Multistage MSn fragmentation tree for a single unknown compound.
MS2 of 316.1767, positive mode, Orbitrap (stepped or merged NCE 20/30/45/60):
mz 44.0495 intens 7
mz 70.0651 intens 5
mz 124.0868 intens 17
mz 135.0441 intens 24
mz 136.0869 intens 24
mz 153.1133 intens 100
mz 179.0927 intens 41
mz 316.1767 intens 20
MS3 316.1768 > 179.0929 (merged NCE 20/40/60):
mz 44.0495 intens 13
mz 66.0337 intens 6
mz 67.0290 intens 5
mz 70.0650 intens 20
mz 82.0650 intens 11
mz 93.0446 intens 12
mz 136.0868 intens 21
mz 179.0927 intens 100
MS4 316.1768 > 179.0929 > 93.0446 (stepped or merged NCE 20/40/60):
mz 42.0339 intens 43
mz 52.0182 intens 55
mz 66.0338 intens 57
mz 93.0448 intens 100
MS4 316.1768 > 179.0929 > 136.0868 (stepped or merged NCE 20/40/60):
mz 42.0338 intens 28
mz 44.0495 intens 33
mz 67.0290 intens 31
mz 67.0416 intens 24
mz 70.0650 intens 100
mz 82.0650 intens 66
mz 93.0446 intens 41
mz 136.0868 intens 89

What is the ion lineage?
C16H22N5O2+ -(C8H11NO)-> C8H11N4O+ -(C3H6N2O)-> C5H5N2+
C16H22N5O2+ -(C8H11NO)-> C8H11N4O+ -(CHNO)-> C7H10N3+
In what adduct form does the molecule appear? [M+H]+. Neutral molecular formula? C16H21N5O2. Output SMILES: CCOc1ccc(NC(=O)NCc2nccc(N(C)C)n2)cc1.
